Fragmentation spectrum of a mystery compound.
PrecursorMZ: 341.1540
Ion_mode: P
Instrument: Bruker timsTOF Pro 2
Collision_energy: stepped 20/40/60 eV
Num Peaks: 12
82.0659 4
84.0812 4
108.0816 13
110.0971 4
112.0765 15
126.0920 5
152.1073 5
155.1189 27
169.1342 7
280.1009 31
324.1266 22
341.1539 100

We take [M+H]+, so the intact neutral weighs 341.1540 - 1.0073 = 340.1467 Da.
Of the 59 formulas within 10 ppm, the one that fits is C16H24N2O4S (+3.1 ppm, RDBE 6).
Fragment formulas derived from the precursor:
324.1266 C16H22NO4S+, loss of ammonia (H3N)
280.1009 C14H18NO3S+, loss of C2H7NO
169.1342 C9H17N2O+, loss of C7H8O3S
155.1189 C8H15N2O+, loss of C8H10O3S
152.1073 C9H14NO+, loss of C7H11NO3S
126.0920 C7H12NO+, loss of C9H13NO3S
112.0765 C6H10NO+, loss of C10H15NO3S
108.0816 C7H10N+, loss of C9H15NO4S
84.0812 C5H10N+, loss of C11H15NO4S; tetrahydropyridinium (piperidine type)
Substructures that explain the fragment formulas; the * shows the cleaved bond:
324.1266 *C(=O)CC1CCN(CCS(=O)(=O)c2cccc(OC)c2)CC1
280.1009 *C1CCN(CCS(=O)(=O)c2cccc(OC)c2)CC1
169.1342 *CCN1CCC(CC(N)=O)CC1
155.1189 *CN1CCC(CC(N)=O)CC1
Output: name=2-{1-[2-(3-methoxybenzenesulfonyl)ethyl]piperidin-4-yl}acetamide; formula=C16H24N2O4S; smiles=C(N)(=O)CC1CCN(CCS(=O)(=O)c2cccc(OC)c2)CC1
